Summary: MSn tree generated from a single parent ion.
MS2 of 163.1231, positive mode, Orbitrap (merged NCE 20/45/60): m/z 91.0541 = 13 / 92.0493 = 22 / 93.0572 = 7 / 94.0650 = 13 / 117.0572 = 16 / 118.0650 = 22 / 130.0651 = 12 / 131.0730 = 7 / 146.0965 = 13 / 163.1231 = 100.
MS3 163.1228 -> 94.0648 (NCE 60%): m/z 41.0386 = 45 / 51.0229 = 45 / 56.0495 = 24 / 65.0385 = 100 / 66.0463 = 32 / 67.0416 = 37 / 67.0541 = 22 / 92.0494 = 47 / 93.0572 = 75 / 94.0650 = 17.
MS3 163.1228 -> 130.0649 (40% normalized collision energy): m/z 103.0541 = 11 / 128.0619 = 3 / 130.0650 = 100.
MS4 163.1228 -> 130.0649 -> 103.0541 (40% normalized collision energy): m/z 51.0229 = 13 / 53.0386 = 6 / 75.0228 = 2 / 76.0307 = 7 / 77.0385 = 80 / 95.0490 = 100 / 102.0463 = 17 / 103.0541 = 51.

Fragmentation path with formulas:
C10H15N2+ -(C4H7N)-> C6H8N+
C10H15N2+ -(CH7N)-> C9H8N+ -(CHN)-> C8H7+
Note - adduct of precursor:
[M+H]+
Empirical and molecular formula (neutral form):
C10H14N2
Which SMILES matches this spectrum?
c1cncc(C2CCCCN2)c1
Name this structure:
3-(piperidin-2-yl)pyridine
